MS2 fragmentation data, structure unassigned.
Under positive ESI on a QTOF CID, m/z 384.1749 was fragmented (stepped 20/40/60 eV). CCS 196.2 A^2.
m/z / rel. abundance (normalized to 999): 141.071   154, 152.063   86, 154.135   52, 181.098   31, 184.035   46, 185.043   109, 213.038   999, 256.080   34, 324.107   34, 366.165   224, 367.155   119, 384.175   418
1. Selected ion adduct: [M+H]+
2. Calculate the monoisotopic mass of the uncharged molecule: 383.1667
3. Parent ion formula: C21H26N3O2S+
4. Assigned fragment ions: 366.165 C21H24N3OS+; 213.038 C13H9OS+; 185.043 C12H9S+; 184.035 C12H8S+; 154.135 C8H16N3+
5. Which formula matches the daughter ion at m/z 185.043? C12H9S+
6. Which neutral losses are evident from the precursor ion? H2O (water) to 366.165
7. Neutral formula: C21H25N3O2S
8. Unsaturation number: 11
9. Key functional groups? amide, primary amine, benzene ring, piperidine, thiophene
10. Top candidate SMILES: NCCNC(=O)C1CCCN(C(=O)c2cc3c(s2)-c2ccccc2CC3)C1
